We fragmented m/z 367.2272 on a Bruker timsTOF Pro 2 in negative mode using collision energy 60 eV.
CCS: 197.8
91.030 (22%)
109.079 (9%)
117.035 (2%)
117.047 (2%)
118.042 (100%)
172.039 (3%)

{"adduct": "[M-H]-", "candidate_formulas": "C18H38Cl2N2O (-4.5 ppm), C20H28N6O (+5.5 ppm), C16H33FN2O6 (+6.0 ppm); 36 CHNOPSFCl formulas within 10 ppm", "formula": "C20H28N6O", "fragments": "118.042 C6H4N3-; 109.079 C6H9N2-", "groups": "amide, pyridine, pyrazole", "smiles": "CC(C)CCn1ncc(C(=O)NC(C)c2nnc3ccccn23)c1C(C)C"}
